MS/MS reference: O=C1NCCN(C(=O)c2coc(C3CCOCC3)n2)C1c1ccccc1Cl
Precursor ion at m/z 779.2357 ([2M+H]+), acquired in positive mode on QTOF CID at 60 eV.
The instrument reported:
m/z	Intensität	Zuordnung
223.1083	999	C11H15N2O3+
362.1263	726	C18H21ClN3O3+
180.0665	199	C9H10NO3+
222.1246	160	C11H16N3O2+
220.1106	83
238.1188	67	C11H16N3O3+
278.1144	45	C13H16N3O4+
319.0845	37	C16H16ClN2O3+
